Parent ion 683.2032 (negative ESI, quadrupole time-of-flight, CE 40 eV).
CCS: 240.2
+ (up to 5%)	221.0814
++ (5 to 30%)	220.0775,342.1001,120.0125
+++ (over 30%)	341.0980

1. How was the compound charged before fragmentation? [2M-H]-
2. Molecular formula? C15H19FN2O4S
3. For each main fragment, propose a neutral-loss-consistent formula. 341.0980 C15H18FN2O4S-, 120.0125 C3H6NO2S-
4. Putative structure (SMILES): O=C(c1cc(F)ccc1O)N1CCCC(N2CCCS2(=O)=O)C1
5. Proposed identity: 2-[1-(5-fluoro-2-hydroxybenzoyl)piperidin-3-yl]-1lambda6,2-thiazolidine-1,1-dione
